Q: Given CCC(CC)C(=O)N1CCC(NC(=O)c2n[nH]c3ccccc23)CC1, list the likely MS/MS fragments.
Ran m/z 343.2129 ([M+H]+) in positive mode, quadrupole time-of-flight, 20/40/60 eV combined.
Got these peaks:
strong (>30%): 245.140 343.213
medium (5-30%): 84.081 145.040
weak (<5%): 228.114
